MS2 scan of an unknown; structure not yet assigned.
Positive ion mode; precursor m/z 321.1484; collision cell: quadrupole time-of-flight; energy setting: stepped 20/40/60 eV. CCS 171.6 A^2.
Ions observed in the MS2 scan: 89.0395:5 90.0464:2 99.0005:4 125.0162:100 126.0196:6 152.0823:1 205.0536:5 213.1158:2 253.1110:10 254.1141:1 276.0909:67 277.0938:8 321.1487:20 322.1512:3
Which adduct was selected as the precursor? [M+H]+. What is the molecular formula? C16H21ClN4O. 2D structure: CN(C)CCN(Cc1ccc(Cl)cc1)C(=O)Cn1cccn1.
